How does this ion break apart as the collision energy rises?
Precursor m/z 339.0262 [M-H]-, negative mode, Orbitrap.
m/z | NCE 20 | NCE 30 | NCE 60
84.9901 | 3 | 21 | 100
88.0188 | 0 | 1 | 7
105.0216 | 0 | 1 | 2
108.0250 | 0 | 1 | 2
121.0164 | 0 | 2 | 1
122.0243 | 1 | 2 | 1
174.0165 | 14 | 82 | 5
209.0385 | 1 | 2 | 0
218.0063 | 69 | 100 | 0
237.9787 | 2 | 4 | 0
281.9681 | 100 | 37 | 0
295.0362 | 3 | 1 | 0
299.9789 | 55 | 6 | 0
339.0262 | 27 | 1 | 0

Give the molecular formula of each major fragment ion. 84.9901 CF3O-
Proposed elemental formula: C11H11F3N2O5S
2D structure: O=C(O)c1ccc(OC(F)(F)F)c(NS(=O)(=O)N2CCC2)c1
